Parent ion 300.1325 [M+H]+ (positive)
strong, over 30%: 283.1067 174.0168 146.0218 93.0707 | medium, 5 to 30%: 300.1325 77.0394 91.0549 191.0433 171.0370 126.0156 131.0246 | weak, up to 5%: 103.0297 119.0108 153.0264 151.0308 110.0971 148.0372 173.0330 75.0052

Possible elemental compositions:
C14H16F3N3O (+2.3 ppm), C8H21N5O5S (-3.7 ppm), C11H25NO4S2 (+9.1 ppm); 33 CHNOPSFCl formulas within 10 ppm
Provide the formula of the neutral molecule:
C14H16F3N3O
Annotate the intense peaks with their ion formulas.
283.1067 C14H14F3N2O+; 191.0433 C7H6F3N2O+; 174.0168 C7H3F3NO+; 171.0370 C7H5F2N2O+; 146.0218 C6H3F3N+
Structural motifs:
amide; primary amine; pyridine; pyrrolidine; trifluoromethyl
Annotated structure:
FC(F)(F)c1ccncc1C(=O)N1C2CCC1(CN)CC2
Instrument:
Bruker timsTOF Pro 2
Energy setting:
stepped 20/40/60 eV
CCS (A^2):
162.6
